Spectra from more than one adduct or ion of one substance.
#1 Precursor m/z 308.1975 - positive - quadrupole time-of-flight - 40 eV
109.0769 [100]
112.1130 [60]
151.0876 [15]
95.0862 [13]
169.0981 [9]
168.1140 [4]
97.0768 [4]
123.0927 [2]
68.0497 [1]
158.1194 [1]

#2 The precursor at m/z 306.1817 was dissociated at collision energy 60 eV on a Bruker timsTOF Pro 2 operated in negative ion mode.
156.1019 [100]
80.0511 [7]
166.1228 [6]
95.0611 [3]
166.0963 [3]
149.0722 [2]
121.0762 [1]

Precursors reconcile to 307.1902 from 308.1975 as [M+H]+; 307.1890 from 306.1817 as [M-H]-.
1. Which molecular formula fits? C16H25N3O3
2. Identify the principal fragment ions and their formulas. from the [M-H]- precursor, 166.1228 C10H16NO-; 156.1019 C8H14NO2-; 80.0511 C5H6N-
3. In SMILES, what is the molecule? C1(NC(=O)CCc2cn(C)nc2C)(C(=O)O)CCC(C)CC1
4. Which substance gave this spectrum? 1-[3-(1,3-dimethyl-1H-pyrazol-4-yl)propanamido]-4-methylcyclohexane-1-carboxylic acid
